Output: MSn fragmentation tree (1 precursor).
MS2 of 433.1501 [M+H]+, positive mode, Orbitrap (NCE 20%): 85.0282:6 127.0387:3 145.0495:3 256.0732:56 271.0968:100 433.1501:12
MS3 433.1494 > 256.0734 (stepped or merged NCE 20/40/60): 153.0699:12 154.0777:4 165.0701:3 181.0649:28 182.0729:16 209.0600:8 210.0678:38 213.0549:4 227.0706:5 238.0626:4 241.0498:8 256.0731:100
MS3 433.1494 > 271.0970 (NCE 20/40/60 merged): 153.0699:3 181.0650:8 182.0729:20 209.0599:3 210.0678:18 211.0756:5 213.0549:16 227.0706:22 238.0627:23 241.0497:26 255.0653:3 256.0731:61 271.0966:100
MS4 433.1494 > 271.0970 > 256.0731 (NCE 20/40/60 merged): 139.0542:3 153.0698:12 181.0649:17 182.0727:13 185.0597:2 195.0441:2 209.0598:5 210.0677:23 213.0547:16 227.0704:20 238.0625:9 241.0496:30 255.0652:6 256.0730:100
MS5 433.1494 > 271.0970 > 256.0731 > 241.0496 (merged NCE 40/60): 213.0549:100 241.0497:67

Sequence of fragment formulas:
C22H25O9+ -(C7H13O5)-> C15H12O4+
C22H25O9+ -(C6H10O5)-> C16H15O4+ -(CH3)-> C15H12O4+ -(CH3)-> C14H9O4+
Chemical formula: C22H24O9
Best-matching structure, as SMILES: C1(O)C(O)C(CO)OC(C2c3cc(C)cc(O)c3C(=O)c3c2ccc(O)c3OC)C1O
Putative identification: Homonataloin B
Source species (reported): Aloe jacksonii, Aloe speciosa, among others
